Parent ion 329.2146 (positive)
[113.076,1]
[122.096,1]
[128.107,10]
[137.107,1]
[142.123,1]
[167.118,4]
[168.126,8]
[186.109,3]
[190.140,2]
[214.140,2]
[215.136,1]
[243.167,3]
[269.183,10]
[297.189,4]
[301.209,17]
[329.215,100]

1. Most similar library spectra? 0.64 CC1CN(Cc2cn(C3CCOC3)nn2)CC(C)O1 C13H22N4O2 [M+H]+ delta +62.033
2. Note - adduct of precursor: [M+H]+
3. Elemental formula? C16H26F2N4O
4. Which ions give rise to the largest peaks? 297.189 C15H23F2N4+, 128.107 C7H14NO+
5. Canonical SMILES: COC1CCN(Cc2cn(CCC3CCCC3(F)F)nn2)CC1
6. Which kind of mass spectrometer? Orbitrap ID-X
7. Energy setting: NCE 20%
